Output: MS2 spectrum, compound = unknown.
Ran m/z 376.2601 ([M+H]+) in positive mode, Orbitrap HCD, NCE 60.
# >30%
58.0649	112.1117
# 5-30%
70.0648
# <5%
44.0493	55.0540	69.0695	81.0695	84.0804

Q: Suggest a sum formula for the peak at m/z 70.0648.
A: C4H8N+
Q: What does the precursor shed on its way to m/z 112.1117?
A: C14H20N2O3
Q: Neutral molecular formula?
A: C21H33N3O3
Q: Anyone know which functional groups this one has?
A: amide, methoxy, tertiary amine, benzene ring, piperidine, piperazine
Q: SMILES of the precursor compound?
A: COc1ccc(OC)c(CC(=O)N2CCN(CC3CCCCN3C)CC2)c1
